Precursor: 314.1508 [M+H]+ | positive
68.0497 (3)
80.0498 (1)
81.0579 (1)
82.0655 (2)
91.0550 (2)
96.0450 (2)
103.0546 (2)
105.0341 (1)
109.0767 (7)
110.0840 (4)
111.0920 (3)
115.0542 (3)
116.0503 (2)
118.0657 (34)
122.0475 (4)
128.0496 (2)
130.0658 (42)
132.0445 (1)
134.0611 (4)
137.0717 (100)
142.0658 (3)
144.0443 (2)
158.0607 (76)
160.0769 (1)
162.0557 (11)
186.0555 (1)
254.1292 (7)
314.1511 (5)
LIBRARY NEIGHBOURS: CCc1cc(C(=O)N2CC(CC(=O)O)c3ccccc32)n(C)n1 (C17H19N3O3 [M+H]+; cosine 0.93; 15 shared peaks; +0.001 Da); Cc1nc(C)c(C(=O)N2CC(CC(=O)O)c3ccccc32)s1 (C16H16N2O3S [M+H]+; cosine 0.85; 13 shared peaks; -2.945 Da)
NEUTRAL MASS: 313.1426
FORMULA: C17H19N3O3
PRECURSOR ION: C17H20N3O3+
FRAGMENTS: 162.0557 C9H8NO2+, 158.0607 C10H8NO+, 137.0717 C7H9N2O+, 130.0658 C9H8N+, 118.0657 C8H8N+
SMILES: Cc1nn(C)c(C)c1C(=O)N1CC(CC(=O)O)c2ccccc21
INSTRUMENT: Bruker timsTOF Pro 2
COLLISION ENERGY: 40 eV
CCS: 174.5
